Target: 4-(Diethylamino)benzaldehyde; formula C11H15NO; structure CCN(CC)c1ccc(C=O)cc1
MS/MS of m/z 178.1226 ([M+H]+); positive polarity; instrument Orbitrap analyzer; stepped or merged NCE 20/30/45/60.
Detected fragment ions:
strong (>30%): 106.0649 [C7H8N+] 134.0599 [C8H8NO+] 178.1228 [C11H16NO+]
medium (5-30%): 120.0806 [C8H10N+] 122.0963 [C8H12N+] 149.0835 [C9H11NO+] 150.1277 [C10H16N+]
